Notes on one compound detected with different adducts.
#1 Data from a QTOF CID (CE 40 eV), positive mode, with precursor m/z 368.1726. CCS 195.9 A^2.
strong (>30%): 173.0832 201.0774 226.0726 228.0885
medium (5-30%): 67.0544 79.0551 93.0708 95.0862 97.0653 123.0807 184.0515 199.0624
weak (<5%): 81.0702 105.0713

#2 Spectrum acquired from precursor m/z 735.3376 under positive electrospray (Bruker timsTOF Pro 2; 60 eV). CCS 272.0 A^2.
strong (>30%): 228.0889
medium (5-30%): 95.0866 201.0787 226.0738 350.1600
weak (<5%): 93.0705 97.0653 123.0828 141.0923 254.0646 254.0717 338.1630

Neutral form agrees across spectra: 367.1653 from 368.1726 as [M+H]+; 367.1652 from 735.3376 as [2M+H]+.
1. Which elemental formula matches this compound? C19H21N5O3
2. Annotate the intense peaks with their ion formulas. from the [2M+H]+ precursor, 338.1630 C18H20N5O2+, 228.0889 C11H10N5O+, 226.0738 C11H8N5O+, 97.0653 C6H9O+, 95.0866 C7H11+
3. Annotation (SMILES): O=C(CCC1CCOCC1)Nc1ccc(-n2ncc3c(=O)[nH]cnc32)cc1
